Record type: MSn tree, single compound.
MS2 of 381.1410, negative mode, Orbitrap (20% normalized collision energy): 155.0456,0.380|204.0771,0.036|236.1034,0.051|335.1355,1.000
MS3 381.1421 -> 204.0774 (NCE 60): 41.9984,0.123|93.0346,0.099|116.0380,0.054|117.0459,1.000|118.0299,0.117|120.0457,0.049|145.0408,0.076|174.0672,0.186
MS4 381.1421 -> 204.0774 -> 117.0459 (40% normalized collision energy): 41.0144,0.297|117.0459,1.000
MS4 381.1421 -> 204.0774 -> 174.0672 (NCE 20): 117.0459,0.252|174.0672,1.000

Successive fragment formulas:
C16H21N4O7- -(C6H11NO5)-> C10H10N3O2- -(C3H5NO2)-> C7H5N2-
C16H21N4O7- -(C6H11NO5)-> C10H10N3O2- -(CH2O)-> C9H8N3O-
Question: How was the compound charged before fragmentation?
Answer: [M+HCOO]-
Question: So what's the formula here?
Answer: C15H20N4O5
Question: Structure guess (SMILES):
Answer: CNC(=O)c1ccc(OC)c(NC(=O)CNC(=O)CNC(C)=O)c1
